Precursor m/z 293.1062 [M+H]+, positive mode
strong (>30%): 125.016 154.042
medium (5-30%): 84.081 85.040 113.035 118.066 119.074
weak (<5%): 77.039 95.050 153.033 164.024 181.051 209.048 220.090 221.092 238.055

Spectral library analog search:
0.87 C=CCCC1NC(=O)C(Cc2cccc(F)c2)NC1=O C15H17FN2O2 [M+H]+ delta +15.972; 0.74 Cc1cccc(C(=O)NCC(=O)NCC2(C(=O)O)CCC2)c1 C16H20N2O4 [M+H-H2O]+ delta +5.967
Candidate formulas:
C8H16F4N4OS (+2.8 ppm), C15H17ClN2O2 (+3.7 ppm), C10H17FN4O3S (-5.5 ppm), C13H13FN4O3 (+6.0 ppm), C10H15ClF2N6 (-8.7 ppm); 41 CHNOPSFCl formulas within 10 ppm
Candidate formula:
C15H17ClN2O2
Peak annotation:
154.042 C8H9ClN+, 125.016 C7H6Cl+, 84.081 C5H10N+
Anyone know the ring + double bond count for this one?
8
Write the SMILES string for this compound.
O=C1NC(CC2CC2)C(=O)NC1Cc1ccccc1Cl
MS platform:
Bruker timsTOF Pro 2
Which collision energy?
40 eV
CCS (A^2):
162.8
